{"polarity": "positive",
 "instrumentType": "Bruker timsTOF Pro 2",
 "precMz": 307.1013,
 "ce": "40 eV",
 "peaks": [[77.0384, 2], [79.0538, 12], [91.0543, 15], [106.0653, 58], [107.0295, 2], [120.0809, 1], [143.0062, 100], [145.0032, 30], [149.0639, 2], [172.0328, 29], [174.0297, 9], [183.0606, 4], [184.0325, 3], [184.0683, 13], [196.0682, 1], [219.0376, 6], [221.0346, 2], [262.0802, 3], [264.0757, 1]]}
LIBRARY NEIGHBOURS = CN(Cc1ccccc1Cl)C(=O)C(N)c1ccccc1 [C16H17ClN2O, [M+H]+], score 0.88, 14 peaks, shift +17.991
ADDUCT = [M+H]+
FORMULA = C16H16ClFN2O
DIAGNOSTIC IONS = 91.0543 = benzyl/tropylium
RDBE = 9
GROUPS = amide; primary amine; benzene ring; aryl fluoride; aryl chloride
SMILES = c1ccccc1C(N)C(=O)N(C)Cc1ccc(Cl)c(F)c1
